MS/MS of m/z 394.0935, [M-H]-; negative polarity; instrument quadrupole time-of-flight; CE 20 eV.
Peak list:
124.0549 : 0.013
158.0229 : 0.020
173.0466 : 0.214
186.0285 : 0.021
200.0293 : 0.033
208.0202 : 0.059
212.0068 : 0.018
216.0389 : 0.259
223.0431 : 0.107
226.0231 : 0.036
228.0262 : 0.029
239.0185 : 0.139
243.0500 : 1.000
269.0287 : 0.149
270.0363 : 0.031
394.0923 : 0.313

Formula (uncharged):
C17H13F4N5O2
Candidate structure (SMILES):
COc1ccc(-n2ncc(C(=O)Nc3cccc(F)c3C)c2C(F)(F)F)nn1
